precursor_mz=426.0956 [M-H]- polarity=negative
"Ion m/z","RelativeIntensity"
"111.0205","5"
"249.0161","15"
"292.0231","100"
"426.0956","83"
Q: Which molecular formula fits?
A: C21H21N3O3S2
Q: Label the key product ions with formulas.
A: 249.0161 C11H9N2OS2-, 111.0205 C4H3N2O2-
Q: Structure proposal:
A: COc1ccc(CCC2(C)NC(=O)N(Cc3csc(-c4ccsc4)n3)C2=O)cc1
Q: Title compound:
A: 5-[2-(4-methoxyphenyl)ethyl]-5-methyl-3-{[2-(thiophen-3-yl)-1,3-thiazol-4-yl]methyl}imidazolidine-2,4-dione
Q: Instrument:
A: Bruker timsTOF Pro 2
Q: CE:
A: stepped 20/40/60 eV
Q: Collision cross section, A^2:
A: 210.8
